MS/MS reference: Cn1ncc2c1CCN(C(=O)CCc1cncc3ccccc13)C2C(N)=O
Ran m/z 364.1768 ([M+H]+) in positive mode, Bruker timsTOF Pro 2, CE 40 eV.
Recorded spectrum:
质荷比       相对强度 (%)  归属
109.0766  2         C6H9N2+
136.0878  100       C7H10N3+
142.0658  15        C10H8N+
156.0814  5         C11H10N+
181.1091  4         C8H13N4O+
184.0766  8         C12H10NO+
CCS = 186.7
